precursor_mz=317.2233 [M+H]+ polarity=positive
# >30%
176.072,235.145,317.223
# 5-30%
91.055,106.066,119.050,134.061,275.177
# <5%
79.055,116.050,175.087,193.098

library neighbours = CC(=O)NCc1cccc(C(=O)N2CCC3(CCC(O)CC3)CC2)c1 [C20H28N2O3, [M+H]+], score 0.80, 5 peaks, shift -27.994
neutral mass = 316.2151
formula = C19H28N2O2
precursor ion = C19H29N2O2+
diagnostic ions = 91.055 = benzyl/tropylium
smiles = c1ccc(C(=O)N(C(C)C)C2CC(C)(C)C2)cc1CNC(C)=O
name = N-(3,3-dimethylcyclobutyl)-3-(acetamidomethyl)-N-(propan-2-yl)benzamide
instrument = Bruker timsTOF Pro 2
collision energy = 20/40/60 eV combined
ccs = 179.8
